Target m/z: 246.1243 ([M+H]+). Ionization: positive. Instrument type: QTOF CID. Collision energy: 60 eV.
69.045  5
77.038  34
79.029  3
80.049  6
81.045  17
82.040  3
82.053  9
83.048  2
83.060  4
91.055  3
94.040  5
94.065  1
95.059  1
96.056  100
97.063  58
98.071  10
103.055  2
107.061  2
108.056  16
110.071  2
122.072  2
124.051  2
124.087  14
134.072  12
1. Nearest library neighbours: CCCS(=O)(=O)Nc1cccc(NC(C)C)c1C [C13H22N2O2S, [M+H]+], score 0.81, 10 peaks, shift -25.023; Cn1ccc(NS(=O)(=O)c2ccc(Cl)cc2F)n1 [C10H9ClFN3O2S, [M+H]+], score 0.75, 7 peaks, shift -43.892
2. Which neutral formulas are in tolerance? C13H15N3O2 (+2.4 ppm), C11H20NO3P (-4.3 ppm), C10H19ClF3N (+4.9 ppm), C8H15F4N3O (+7.7 ppm); 10 CHNOPSFCl formulas within 10 ppm
3. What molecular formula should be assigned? C13H15N3O2
4. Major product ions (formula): 96.056 C4H6N3+; 81.045 C4H5N2+; 77.038 C6H5+
5. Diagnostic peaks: 77.038 = phenyl
6. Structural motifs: amide, benzene ring, pyrazole
7. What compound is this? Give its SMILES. CC(Oc1ccccc1)C(=O)Nc1ccn(C)n1
